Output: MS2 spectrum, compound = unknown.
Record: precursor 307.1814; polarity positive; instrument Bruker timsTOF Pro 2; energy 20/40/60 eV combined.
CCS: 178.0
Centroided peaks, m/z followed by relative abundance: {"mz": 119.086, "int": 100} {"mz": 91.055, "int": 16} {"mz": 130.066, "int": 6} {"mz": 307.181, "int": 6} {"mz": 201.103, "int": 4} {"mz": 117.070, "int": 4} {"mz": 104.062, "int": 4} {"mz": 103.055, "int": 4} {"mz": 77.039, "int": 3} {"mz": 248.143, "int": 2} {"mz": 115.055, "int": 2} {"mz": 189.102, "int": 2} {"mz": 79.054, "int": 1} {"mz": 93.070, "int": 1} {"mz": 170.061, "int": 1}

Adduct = [M+H]+
Formula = C20H22N2O
Smiles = CN(Cc1ccc(C)cc1C)C(=O)Cc1c[nH]c2ccccc12
